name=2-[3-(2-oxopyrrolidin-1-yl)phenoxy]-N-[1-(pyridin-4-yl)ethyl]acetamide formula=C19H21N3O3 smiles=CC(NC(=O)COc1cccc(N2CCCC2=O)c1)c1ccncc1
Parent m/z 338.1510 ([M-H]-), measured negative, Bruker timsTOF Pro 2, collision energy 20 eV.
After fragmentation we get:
#Peak m/z | RA
161.0715 | 4
162.0563 | 3
176.0717 | 100
201.1033 | 12
216.0668 | 7
280.1455 | 97
308.1413 | 4
338.1516 | 65
CCS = 179.7
